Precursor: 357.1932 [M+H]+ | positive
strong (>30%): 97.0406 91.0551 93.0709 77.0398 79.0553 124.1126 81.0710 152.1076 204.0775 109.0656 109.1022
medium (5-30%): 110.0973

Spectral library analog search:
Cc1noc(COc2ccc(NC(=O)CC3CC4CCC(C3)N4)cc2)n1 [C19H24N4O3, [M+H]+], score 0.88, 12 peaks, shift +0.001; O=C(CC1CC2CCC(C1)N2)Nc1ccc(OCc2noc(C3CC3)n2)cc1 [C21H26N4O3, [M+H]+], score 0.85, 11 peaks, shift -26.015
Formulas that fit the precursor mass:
C19H24N4O3 (+3.0 ppm), C15H29FO8 (+3.6 ppm), C19H24F4N2 (-4.6 ppm), C16H28ClF3N2O (+4.8 ppm); 50 CHNOPSFCl formulas within 10 ppm
Identify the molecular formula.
C19H24N4O3
What's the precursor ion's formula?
C19H25N4O3+
Note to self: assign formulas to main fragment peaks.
97.0406 C4H5N2O+; 93.0709 C7H9+; 91.0551 C7H7+
Connectivity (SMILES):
Cc1nc(COc2ccc(NC(=O)CC3CC4CCC(C3)N4)cc2)no1
MS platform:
Bruker timsTOF Pro 2
Energy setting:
60 eV
Collision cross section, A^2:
184.5
